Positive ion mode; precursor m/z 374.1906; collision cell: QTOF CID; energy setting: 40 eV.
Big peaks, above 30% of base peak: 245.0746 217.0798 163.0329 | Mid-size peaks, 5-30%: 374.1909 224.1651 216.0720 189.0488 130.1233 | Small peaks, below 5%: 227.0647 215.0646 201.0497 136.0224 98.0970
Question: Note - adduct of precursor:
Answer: [M+H]+
Question: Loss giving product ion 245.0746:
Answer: C7H15NO
Question: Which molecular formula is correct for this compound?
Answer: C20H27N3O2S
Question: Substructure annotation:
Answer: amide, methoxy, aniline nitrogen, benzene ring, piperidine, thiazole
Question: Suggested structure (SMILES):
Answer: COCC1CCCN(C(=O)C2CCN(c3nc4ccccc4s3)CC2)C1
